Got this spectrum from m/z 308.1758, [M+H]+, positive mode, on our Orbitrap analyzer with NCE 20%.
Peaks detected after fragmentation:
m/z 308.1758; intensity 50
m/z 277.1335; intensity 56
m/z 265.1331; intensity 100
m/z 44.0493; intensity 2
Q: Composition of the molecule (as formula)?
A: C19H21N3O
Q: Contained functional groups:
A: aldehyde, tertiary amine, benzene ring, imidazole
Q: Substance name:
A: Alcaftadine
Q: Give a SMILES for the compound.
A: c1ccc2c(c1)CCn1c(C=O)cnc1C2=C1CCN(C)CC1
